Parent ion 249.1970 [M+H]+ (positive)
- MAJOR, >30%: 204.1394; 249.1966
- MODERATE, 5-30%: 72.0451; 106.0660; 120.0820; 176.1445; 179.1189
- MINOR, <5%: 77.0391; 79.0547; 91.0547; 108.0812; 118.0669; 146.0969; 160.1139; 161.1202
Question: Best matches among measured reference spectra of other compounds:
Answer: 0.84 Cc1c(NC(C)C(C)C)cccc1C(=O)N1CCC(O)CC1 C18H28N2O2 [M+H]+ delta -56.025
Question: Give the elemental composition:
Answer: C15H24N2O
Question: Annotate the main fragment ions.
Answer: 204.1394 C13H18NO+; 176.1445 C12H18N+; 120.0820 C8H10N+; 106.0660 C7H8N+; 72.0451 C3H6NO+
Question: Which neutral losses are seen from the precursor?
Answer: C2H7N (dimethylamine or ethylamine) to 204.1394
Question: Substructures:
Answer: amide; aniline nitrogen; benzene ring
Question: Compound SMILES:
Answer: Cc1c(NCC(C)(C)C)cccc1C(=O)N(C)C
Question: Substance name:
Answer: 3-[(2,2-dimethylpropyl)amino]-N,N,2-trimethylbenzamide
Question: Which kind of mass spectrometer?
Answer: Bruker timsTOF Pro 2
Question: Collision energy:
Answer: stepped 20/40/60 eV
Question: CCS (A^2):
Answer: 166.4
